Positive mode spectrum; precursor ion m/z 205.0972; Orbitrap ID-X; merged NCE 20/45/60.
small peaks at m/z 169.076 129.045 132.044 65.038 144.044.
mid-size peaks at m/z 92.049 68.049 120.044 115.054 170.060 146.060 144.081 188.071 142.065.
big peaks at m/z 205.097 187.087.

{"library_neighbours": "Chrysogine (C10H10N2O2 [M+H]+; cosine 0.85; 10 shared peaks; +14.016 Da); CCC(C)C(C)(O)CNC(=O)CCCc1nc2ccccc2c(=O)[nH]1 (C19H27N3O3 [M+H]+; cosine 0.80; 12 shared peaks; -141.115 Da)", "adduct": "[M+H]+", "neutral_mass": "204.0899", "formula": "C11H12N2O2", "precursor_ion": "C11H13N2O2+", "np_class": "Alkaloids > Anthranilic acid alkaloids", "smiles": "n1c(CCCO)nc2ccccc2c1O", "name": "Pegamine", "main_family": "Nitrariaceae"}
